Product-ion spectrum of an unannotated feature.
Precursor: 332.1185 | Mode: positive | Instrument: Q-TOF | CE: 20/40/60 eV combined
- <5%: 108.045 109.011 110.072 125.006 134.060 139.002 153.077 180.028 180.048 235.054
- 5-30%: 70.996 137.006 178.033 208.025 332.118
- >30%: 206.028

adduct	[M+H]+
formula	C15H17N5O2S
rdbe	10
smiles	CCn1cnnc1CNC(=O)c1sc(-c2ccc(C)o2)nc1C
